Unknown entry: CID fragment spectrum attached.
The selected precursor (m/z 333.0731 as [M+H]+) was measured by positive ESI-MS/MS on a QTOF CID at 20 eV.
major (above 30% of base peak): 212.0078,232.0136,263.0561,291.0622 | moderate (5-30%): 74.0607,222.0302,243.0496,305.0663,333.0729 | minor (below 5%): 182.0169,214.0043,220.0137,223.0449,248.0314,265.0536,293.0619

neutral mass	332.0652
precursor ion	C13H13ClF3N4O+
fragments	291.0622 C11H11ClF3N4+; 74.0607 C3H8NO+
formula	C13H12ClF3N4O
rdbe	8
smiles	O=C(C)N(C)Cc1cn(-c2ccc(Cl)cc2C(F)(F)F)nn1
